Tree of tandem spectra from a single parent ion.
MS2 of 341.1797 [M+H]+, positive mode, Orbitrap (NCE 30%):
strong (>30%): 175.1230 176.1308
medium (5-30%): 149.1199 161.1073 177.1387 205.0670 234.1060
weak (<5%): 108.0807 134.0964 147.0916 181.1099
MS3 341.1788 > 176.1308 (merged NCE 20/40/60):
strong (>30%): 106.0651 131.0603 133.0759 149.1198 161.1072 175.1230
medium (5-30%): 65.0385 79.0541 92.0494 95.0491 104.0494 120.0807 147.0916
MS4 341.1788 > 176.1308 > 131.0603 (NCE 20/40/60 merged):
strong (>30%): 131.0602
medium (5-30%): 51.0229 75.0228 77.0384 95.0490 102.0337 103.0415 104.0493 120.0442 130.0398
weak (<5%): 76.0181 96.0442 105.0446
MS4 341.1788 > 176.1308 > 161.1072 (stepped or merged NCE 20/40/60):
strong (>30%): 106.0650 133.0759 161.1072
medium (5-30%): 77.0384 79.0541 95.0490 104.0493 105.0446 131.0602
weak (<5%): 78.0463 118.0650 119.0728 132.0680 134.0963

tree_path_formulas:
C19H25N4S+ -(C8H9N2S)-> C11H16N2+ -(C3H9)-> C8H7N2+
C19H25N4S+ -(C8H9N2S)-> C11H16N2+ -(CH3)-> C10H13N2+
Anyone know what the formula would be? C19H24N4S. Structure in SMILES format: CCN(CC)c1ccc(C=NNC(=S)Nc2cccc(C)c2)cc1.
